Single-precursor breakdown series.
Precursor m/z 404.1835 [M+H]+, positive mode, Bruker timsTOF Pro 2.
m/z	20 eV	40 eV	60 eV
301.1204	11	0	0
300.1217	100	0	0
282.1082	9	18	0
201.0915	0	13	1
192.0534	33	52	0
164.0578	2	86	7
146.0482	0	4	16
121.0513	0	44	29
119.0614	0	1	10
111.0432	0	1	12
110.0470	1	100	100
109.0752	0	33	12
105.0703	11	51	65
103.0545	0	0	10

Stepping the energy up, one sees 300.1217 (C13H14N7O2+) lose its lead to 110.0470 (C3H4N5+).
FRAGMENTS: 300.1217 C13H14N7O2+, 282.1082 C13H12N7O+, 146.0482 C6H4N5+, 119.0614 C7H7N2+, 110.0470 C3H4N5+, 109.0752 C6H9N2+, 105.0703 C8H9+
FORMULA: C21H21N7O2
SMILES: CC(Nc1ccc(NC(=O)CCc2nc(-c3nnc[nH]3)no2)cc1)c1ccccc1
